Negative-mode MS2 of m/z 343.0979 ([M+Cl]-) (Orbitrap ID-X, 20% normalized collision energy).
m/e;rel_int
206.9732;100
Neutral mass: 308.1285. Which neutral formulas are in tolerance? C14H17FN4O3 (+0.1 ppm), C15H21N2O3P (-1.6 ppm), C10H16N10S (+1.6 ppm), C10H21F4N2O2P (+2.7 ppm), C17H16N4O2 (+3.8 ppm); 18 CHNOPSFCl formulas within 5 ppm. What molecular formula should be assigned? C14H17FN4O3. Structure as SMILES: C1C(CN)OCCN1C(=O)NCc1noc2ccc(F)cc12.
